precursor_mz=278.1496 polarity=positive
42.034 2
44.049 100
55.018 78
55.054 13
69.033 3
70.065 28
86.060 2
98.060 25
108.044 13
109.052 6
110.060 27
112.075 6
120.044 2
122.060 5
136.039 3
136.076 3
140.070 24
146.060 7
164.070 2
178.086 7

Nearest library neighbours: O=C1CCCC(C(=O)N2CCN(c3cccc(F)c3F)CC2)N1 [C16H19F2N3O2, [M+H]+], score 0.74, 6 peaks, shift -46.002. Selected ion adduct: [M+H]+. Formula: C14H19N3O3. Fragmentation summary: 70.065 C4H8N+, 55.018 C3H3O+, 44.049 C2H6N+. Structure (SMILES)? NCCOc1ccc(NC(=O)C2CCC(=O)NC2)cc1. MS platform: Orbitrap ID-X. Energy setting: NCE 60.
